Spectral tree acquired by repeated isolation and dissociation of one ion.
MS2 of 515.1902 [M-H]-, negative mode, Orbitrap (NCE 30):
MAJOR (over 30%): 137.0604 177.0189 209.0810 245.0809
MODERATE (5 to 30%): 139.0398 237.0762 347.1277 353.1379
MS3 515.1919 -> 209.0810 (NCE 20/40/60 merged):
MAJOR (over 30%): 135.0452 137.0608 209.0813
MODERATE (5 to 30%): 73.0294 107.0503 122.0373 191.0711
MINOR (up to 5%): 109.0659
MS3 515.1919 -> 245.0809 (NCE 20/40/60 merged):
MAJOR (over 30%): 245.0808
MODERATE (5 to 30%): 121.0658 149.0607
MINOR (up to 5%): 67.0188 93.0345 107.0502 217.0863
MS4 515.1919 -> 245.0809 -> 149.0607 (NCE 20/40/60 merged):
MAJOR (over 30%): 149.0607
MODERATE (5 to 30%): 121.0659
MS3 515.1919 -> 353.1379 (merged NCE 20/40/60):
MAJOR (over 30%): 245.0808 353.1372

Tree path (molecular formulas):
C27H31O10- -(C16H18O6)-> C11H13O4-
C27H31O10- -(C13H18O6)-> C14H13O4- -(C5H4O2)-> C9H9O2-
C27H31O10- -(C6H10O5)-> C21H21O5-
- Which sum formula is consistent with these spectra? C27H32O10
- What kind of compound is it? Fatty Acyls / Eicosanoids
- Tentative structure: COC(=O)C(O)C1C2(C)CC3(O)C(C(=O)C2O)C24OC25CC(=O)OC(c2ccoc2)C5(C)CCC4C13C
